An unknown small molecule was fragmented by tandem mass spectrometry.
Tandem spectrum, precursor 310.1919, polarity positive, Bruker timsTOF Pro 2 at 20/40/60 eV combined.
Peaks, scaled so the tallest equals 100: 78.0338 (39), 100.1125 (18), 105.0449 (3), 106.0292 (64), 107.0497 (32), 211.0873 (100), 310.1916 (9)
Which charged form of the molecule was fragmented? [M+H]+
Exact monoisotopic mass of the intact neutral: 309.1841
Assign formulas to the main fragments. 211.0873 C13H11N2O+, 106.0292 C6H4NO+, 100.1125 C6H14N+, 78.0338 C5H4N+
Formula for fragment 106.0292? C6H4NO+
Which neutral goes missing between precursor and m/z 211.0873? C6H13N
What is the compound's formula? C19H23N3O
Substructures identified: amide, tertiary amine, benzene ring, pyridine, piperidine
In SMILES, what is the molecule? CC1CCCCN1Cc1ccc(NC(=O)c2ccncc2)cc1
